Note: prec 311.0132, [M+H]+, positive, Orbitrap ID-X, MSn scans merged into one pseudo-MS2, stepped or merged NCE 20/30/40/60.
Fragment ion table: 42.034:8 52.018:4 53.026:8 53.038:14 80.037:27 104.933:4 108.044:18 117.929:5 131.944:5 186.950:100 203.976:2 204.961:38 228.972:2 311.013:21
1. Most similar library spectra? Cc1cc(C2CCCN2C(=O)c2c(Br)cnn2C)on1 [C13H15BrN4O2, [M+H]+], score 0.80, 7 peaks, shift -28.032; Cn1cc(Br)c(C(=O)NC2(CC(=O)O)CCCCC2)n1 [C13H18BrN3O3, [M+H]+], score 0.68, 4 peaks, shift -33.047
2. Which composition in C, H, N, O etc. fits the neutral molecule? C11H11BrN4O2
3. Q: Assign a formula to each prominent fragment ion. 186.950 C5H4BrN2O+; 108.044 C6H6NO+; 80.037 C4H4N2+; 53.038 C4H5+
4. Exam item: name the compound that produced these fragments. 4-bromo-1-methyl-N'-[(5-methyl-2-furyl)methylene]-1H-pyrazole-5-carbohydrazide
5. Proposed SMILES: Cc1ccc(C=NNC(=O)c2c(Br)cnn2C)o1
